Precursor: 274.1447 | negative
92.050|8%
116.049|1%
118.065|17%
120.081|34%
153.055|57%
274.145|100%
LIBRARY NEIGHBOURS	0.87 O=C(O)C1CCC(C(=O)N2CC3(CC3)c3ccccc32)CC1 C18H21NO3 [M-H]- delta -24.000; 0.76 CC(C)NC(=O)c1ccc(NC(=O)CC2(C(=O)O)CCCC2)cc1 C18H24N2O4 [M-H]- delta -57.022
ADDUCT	[M-H]-
FORMULA	C16H21NO3
FRAGMENTS	153.055 C8H9O3-; 120.081 C8H10N-; 118.065 C8H8N-; 92.050 C6H6N-
SMILES	CCN(C(=O)C1CCC(C(=O)O)CC1)c1ccccc1
INSTRUMENT	Bruker timsTOF Pro 2
COLLISION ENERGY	20/40/60 eV combined
CCS	177.4
